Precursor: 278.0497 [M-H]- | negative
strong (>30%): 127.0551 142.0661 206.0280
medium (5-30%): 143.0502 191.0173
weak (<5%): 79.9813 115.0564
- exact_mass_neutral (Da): 279.0565
- Elemental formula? C13H13NO4S
- What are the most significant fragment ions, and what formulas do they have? 206.0280 C10H8NO2S-, 191.0173 C10H7O2S-, 127.0551 C10H7-
- Structure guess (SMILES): CC(NS(=O)(=O)c1ccc2ccccc2c1)C(=O)O
- Compound: (2R)-2-(naphthalene-2-sulfonamido)propanoic acid
- Instrument: Bruker timsTOF Pro 2
- CE: 40 eV
- CCS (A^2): 162.7
